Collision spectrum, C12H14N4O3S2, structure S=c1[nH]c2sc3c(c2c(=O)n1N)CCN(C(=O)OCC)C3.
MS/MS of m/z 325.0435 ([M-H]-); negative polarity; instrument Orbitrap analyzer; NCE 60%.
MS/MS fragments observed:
57.9751 ... 22; 126.0108 ... 3; 148.0092 ... 2; 149.0170 ... 3; 180.9889 ... 3 (C7H5N2S2-); 207.9759 ... 15 (C8H4N2OS2-); 223.9947 ... 100 (C8H6N3OS2-); 253.0211 ... 5 (C9H9N4OS2-)
